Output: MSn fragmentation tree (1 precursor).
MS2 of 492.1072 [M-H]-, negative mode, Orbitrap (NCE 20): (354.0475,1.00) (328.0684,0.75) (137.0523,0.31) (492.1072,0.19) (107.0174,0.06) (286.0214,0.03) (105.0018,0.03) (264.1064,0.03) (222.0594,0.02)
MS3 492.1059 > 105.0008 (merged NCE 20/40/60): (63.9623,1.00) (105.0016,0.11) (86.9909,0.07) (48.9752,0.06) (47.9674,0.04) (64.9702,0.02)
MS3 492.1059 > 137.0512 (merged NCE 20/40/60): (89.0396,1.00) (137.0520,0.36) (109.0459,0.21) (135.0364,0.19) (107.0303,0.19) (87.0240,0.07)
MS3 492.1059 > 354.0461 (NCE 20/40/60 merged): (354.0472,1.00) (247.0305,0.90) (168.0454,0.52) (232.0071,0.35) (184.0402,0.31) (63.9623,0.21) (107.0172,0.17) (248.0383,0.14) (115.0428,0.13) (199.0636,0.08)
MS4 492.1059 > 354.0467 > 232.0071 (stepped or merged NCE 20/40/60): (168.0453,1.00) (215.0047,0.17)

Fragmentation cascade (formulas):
C22H23FN3O5S2- -(C19H18FN3O3S)-> C3H5O2S-
C22H23FN3O5S2- -(C15H17NO5S2)-> C7H6FN2-
C22H23FN3O5S2- -(C7H7FN2)-> C15H16NO5S2-
1. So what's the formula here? C22H24FN3O5S2
2. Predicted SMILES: CCCS(=O)(=O)c1c(S(=O)(=O)CCC)c2ccccn2c1C(=O)NN=Cc1cccc(F)c1
